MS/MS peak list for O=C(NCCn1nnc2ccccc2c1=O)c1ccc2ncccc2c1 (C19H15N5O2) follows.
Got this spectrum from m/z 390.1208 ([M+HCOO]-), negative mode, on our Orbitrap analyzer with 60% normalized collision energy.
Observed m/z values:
41.9980(22), 44.9977(1000), 90.0342(141), 118.0291(184), 146.0352(334)
